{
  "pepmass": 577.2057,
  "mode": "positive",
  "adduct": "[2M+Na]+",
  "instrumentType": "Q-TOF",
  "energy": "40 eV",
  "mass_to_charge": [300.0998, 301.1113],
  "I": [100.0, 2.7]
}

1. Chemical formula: C10H19N3O4S
